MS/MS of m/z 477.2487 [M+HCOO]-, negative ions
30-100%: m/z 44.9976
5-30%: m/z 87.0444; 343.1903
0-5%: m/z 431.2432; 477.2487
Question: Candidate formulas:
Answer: C25H36O6 (-1.6 ppm), C16H38F2N6OS2 (-2.7 ppm), C23H35F3O4 (+4.1 ppm), C17H34FN8O2P (-5.0 ppm); 44 CHNOPSFCl formulas within 5 ppm
Question: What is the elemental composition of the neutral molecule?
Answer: C25H36O6
Question: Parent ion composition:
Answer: C26H37O8-
Question: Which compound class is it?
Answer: Lipids and lipid-like molecules > Steroids and steroid derivatives > Hydroxysteroids
Question: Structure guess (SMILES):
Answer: OC1CC2(C)C(CCC2(OC(=O)CCC)C(=O)CO)C2CCC3=CC(=O)CCC3(C)C12
Question: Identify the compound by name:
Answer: hydrocortisone butyrate
Question: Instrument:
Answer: Orbitrap ID-X
Question: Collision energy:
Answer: NCE 20%
